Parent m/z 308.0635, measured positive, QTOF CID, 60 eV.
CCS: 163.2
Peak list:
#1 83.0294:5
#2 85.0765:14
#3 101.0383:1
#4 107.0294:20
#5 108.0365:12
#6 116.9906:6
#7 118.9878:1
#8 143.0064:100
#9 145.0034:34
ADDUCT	[M+H]+
FORMULA	C11H15ClFN3O2S
SMILES	NS(=O)(=O)N1CCN(Cc2cc(F)ccc2Cl)CC1
